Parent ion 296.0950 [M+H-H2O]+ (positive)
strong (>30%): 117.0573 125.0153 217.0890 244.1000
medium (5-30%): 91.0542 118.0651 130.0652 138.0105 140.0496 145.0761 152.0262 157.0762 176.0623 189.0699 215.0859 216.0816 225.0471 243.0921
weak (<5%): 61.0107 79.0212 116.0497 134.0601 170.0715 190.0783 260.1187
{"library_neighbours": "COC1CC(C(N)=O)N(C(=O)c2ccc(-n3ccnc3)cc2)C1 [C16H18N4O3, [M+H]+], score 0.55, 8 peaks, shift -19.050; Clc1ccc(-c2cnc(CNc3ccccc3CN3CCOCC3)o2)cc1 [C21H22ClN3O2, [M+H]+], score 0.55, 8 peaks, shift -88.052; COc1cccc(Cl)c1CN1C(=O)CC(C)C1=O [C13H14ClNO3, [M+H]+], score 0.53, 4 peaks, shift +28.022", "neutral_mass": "313.0982", "candidate_formulas": "C17H16ClN3O (+0.3 ppm), C12H13F2N5O3 (-1.1 ppm), C8H17F5N3O2P (+1.4 ppm); 23 CHNOPSFCl formulas within 5 ppm", "formula": "C17H16ClN3O", "rdbe": "11", "class": "Benzene and substituted derivatives / Diphenylmethanes", "smiles": "NCC(O)(c1ccc(Cl)cc1)c1ccc(-c2cn[nH]c2)cc1", "instrument": "Orbitrap ID-X", "collision_energy": "NCE 60"}
